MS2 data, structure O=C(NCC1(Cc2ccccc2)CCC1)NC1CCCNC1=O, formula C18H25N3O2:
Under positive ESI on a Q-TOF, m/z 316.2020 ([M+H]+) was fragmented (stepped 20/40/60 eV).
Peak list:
"m/z","abundance","Annotation"
"115.0873","1000","C5H11N2O+"
"70.0661","370","C4H8N+"
"97.0766","60","C5H9N2+"
"91.0548","21","C7H7+"
CCS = 173.7
